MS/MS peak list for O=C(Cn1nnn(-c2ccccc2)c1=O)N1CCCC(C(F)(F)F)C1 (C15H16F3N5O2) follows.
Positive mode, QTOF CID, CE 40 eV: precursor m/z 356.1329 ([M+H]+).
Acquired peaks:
major, 30-100%: 147.0558; 152.0687; 154.0844; 180.0638; 237.0855 | moderate, 5-30%: 117.0516; 119.0608; 120.0448; 166.0848; 181.0953; 194.0793 | minor, 0-5%: 93.0344; 97.0454; 114.0717; 119.0371; 137.0578
